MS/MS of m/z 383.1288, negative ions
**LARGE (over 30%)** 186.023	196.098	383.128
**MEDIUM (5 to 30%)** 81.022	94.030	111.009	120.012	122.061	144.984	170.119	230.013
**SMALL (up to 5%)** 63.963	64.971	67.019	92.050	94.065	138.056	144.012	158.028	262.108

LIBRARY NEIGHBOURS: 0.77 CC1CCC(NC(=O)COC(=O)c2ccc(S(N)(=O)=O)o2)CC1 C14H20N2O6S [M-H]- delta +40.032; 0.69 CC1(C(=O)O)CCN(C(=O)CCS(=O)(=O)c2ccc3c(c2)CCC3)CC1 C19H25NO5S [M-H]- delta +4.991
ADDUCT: [M-H]-
CANDIDATE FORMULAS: C17H24N2O6S (+1.5 ppm), C12H25ClN6O4S (+3.7 ppm), C14H23ClF2N4O4 (-3.9 ppm), C16H27Cl2FN2O3 (-5.7 ppm), C13H17F5N6O2 (+7.2 ppm); 128 CHNOPSFCl formulas within 10 ppm
FORMULA: C17H24N2O6S
GROUPS: ester, amide, sulfonamide, furan
SMILES: O=C(COC(=O)c1ccc(S(=O)(=O)NC2CC2)o1)NC1CCCCCC1
INSTRUMENT: Bruker timsTOF Pro 2
COLLISION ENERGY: stepped 20/40/60 eV
CCS: 185.3
